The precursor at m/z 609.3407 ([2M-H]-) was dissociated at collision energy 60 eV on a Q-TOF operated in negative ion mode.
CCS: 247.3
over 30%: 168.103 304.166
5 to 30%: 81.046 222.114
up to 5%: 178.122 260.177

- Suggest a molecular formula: C16H23N3O3
- Annotate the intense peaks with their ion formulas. 304.166 C16H22N3O3-; 222.114 C12H16NO3-; 178.122 C11H16NO-; 168.103 C9H14NO2-; 81.046 C4H5N2-
- Connectivity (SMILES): Cc1cnn(CCC(=O)N2CCC(C(=O)O)C3CCCC32)c1
